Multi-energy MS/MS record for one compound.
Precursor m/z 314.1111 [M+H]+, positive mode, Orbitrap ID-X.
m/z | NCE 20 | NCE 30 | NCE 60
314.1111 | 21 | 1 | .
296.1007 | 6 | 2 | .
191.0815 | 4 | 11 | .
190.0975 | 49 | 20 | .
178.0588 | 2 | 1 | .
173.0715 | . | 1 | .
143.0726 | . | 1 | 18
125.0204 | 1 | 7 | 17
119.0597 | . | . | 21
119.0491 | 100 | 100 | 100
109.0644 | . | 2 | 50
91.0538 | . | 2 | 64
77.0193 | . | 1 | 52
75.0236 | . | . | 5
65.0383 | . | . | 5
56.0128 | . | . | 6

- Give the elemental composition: C14H14F3N3O2
- What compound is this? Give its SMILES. Cc1cccc(-c2nc(CNC(=O)CCC(F)(F)F)no2)c1
